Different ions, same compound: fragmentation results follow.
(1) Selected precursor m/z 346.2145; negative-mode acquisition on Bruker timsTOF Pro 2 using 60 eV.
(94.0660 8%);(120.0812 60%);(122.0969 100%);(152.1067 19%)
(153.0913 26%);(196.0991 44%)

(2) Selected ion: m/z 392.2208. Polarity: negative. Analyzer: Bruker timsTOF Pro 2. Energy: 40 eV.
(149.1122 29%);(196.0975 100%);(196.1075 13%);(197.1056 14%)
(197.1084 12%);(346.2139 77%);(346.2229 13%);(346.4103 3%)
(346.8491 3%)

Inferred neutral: 347.2218 from 346.2145 as [M-H]-; 347.2226 from 392.2208 as [M+HCOO]-
Q: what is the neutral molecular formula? C19H29N3O3
Fragment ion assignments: from the [M-H]- precursor, 196.0991 C10H14NO3-, 153.0913 C9H13O2-, 152.1067 C9H14NO-, 122.0969 C8H12N-, 120.0812 C8H10N-
Can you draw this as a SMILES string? Cn1nc(C2CCCC2)cc1C(=O)NCC1CCC(CC(=O)O)CC1
